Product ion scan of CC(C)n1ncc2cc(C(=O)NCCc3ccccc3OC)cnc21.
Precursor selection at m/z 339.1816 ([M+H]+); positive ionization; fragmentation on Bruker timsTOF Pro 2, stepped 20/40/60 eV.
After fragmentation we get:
m=91.030 i=0.02; m=105.071 i=0.05 <C8H9+>; m=118.041 i=0.33 <C6H4N3+>; m=119.048 i=0.11 <C8H7O+>; m=135.081 i=0.09 <C9H11O+>; m=136.051 i=0.04; m=146.036 i=0.83 <C7H4N3O+>; m=148.051 i=0.15 <C7H6N3O+>; m=175.062 i=0.09 <C8H7N4O+>; m=188.082 i=1.00 <C10H10N3O+>; m=297.136 i=0.18 <C16H17N4O2+>; m=339.182 i=0.65 <C19H23N4O2+>
CCS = 185.6
